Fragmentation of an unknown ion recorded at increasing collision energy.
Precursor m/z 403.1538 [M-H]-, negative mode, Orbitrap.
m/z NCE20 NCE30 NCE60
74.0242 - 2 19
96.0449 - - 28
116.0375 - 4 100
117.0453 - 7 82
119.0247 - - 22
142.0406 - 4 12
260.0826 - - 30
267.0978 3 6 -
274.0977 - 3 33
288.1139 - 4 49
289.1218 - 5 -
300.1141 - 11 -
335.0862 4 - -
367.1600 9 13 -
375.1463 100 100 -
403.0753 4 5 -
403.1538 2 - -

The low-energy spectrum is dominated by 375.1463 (C21H19N4O3-), the high-energy spectrum by 116.0375 (C7H4N2-).
formula: C21H20N6O3
smiles: O=C1COCC(CC2CN(C(=O)c3cccc(-n4cnnn4)c3)c3ccccc32)N1
